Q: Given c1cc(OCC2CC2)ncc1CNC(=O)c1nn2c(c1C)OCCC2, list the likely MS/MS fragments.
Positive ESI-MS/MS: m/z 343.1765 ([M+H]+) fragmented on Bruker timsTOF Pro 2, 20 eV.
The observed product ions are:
108.045:6 162.092:30 165.067:21 182.093:100 194.094:4 236.140:8 289.130:80 343.177:29
CCS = 193.7
